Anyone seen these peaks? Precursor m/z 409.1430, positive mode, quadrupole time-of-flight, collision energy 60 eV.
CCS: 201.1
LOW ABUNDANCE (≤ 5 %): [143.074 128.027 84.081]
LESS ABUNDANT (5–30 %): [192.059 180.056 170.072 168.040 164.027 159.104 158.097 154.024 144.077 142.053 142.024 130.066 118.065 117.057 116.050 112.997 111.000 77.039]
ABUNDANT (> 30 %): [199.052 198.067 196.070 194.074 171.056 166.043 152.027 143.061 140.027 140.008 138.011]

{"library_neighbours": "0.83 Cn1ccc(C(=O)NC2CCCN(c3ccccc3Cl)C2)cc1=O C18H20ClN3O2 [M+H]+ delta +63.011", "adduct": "[M+H]+", "candidate_formulas": "C22H21ClN4O2 (+1.0 ppm), C11H23ClF2N6O6 (+5.3 ppm), C10H18ClF5N10 (+8.0 ppm); 184 CHNOPSFCl formulas within 10 ppm", "formula": "C22H21ClN4O2", "precursor_ion": "C22H22ClN4O2+", "groups": "amide; aniline nitrogen; benzene ring; pyridine; piperidine; aryl chloride", "smiles": "O=C(NC1CCCN(c2ccccc2Cl)C1)c1ccc(-c2ccncc2)[nH]c1=O", "name": "N-[1-(2-chlorophenyl)piperidin-3-yl]-6-oxo-1,6-dihydro-[2,4'-bipyridine]-5-carboxamide"}
